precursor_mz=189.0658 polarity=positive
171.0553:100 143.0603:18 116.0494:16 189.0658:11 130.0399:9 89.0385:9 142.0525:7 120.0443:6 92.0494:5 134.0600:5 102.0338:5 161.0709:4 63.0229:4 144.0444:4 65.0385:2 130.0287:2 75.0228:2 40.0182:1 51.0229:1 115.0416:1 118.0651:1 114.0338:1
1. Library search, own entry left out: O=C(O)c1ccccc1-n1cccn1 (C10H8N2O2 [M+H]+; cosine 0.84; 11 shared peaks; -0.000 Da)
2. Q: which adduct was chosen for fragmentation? [M+H]+
3. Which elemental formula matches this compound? C10H8N2O2
4. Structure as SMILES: O=C(O)c1ccccc1-c1ncc[nH]1
5. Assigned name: 2-(1H-imidazol-2-yl)benzoic acid
6. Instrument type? Orbitrap ID-X, MSn scans merged into one pseudo-MS2
7. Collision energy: stepped or merged NCE 20/30/40/45/60
